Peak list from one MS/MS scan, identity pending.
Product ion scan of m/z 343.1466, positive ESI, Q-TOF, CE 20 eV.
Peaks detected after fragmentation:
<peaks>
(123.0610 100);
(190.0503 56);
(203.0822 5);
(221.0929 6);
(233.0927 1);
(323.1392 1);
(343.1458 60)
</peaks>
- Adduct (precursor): [M+H]+
- Write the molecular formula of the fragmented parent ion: C19H20FN2O3+
- What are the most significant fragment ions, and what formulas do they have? 221.0929 C11H13N2O3+, 190.0503 C10H8NO3+, 123.0610 C8H8F+
- Product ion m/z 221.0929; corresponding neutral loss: C8H7F
- Composition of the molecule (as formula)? C19H19FN2O3
- Write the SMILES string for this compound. Cc1cc(F)ccc1CN(C)C(=O)c1ccc2c(c1)C(=O)NCCO2
